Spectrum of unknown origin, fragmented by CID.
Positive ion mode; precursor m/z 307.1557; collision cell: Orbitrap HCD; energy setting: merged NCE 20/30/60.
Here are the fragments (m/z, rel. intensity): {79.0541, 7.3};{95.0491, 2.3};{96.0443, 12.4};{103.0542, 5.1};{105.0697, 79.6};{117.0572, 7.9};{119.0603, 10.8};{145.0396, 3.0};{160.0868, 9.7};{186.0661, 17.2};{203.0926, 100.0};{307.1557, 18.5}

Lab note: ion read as [M+H]+, so M = 307.1557 - 1.0073 = 306.1484 Da.
Of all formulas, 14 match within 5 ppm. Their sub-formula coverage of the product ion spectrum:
C10H20ClFN8 +0.2 ppm, 84%
C18H18N4O +1.2 ppm, 100%
C8H16F2N10O +2.5 ppm, 99%
C15H19FN4O2 -2.5 ppm, 100%
Result: C18H18N4O (+1.2 ppm, RDBE 12). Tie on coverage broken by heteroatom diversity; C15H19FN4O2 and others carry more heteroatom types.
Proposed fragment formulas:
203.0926 C10H11N4O+, loss of C8H8
186.0661 C10H8N3O+, loss of C8H11N
160.0868 C9H10N3+, loss of C9H9NO
117.0572 C8H7N+, loss of C10H12N3O
105.0697 C8H9+, loss of C10H10N4O
103.0542 C8H7+, loss of C10H12N4O
79.0541 C6H7+, loss of C12H12N4O
Annotation: Cc1c(C(=O)NC(C)c2ccccc2)cnn1-c1ccccn1, C18H18N4O
Isomers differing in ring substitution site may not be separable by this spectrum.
